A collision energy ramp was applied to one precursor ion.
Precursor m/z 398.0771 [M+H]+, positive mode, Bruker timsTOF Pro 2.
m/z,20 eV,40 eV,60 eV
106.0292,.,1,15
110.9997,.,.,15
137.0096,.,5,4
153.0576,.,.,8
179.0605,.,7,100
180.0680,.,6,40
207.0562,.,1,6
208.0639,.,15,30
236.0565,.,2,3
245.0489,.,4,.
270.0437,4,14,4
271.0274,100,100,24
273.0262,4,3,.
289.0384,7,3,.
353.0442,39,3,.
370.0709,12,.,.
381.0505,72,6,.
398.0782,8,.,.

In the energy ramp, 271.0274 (C14H8ClN2O2+) starts as the base peak and 179.0605 (C12H7N2+) ends as it.
{"fragments": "381.0505 C17H10ClN6O3+, 271.0274 C14H8ClN2O2+, 270.0437 C14H9ClN3O+, 180.0680 C12H8N2+, 179.0605 C12H7N2+, 110.9997 C6H4Cl+", "formula": "C17H12ClN7O3", "smiles": "C(N)(=O)c1[nH]nnc1NC(=O)c1cc(-c2ccco2)n(-c2cccc(Cl)c2)n1"}
